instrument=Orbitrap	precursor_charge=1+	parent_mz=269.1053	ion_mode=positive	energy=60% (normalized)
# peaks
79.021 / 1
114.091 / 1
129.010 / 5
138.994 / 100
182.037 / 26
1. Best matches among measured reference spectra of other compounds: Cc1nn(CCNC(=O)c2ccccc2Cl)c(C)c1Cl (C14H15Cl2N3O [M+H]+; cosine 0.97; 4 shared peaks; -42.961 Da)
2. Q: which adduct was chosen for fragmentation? [M+H]+
3. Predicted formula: C13H17ClN2O2
4. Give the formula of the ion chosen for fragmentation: C13H18ClN2O2+
5. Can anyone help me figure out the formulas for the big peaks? 182.037 C9H9ClNO+, 138.994 C7H4ClO+
6. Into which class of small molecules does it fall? Benzenoids > Benzene and substituted derivatives > Benzoic acids and derivatives
7. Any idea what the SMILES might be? C1CN(CCNC(=O)c2ccc(Cl)cc2)CCO1
8. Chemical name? moclobemide
